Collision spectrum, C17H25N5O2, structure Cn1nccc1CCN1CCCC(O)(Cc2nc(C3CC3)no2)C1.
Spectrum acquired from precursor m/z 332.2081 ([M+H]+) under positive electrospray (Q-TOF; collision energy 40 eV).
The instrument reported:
95.061	25	C5H7N2+
96.081	121	C6H10N+
109.077	85	C6H9N2+
110.097	130	C7H12N+
112.076	999	C6H10NO+
126.092	49	C7H12NO+
136.076	38
149.071	27	C8H9N2O+
151.087	28	C8H11N2O+
164.119	82	C9H14N3+
191.130	35
192.133	23
204.150	61	C12H18N3+
206.130	88	C11H16N3O+
218.129	96	C12H16N3O+
236.140	469	C12H18N3O2+
